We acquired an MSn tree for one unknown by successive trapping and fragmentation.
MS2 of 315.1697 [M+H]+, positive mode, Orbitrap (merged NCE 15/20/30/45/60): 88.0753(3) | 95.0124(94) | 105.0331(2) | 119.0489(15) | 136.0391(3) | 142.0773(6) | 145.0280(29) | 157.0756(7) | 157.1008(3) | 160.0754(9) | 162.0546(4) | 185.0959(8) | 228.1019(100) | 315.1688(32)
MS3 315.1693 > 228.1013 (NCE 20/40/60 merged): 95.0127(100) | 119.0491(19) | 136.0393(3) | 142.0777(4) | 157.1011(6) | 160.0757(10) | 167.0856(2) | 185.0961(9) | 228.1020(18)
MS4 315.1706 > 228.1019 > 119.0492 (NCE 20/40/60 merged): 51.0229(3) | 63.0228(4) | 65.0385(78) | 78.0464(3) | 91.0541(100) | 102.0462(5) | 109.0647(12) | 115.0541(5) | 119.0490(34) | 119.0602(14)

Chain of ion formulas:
C18H23N2O3+ -(C4H9NO)-> C14H14NO2+
1. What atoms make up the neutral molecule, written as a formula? C18H22N2O3
2. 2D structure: Cc1ccc(C(CNC(=O)c2ccco2)N2CCOCC2)cc1
3. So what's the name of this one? N-(2-morpholino-2-(p-tolyl)ethyl)furan-2-carboxamide
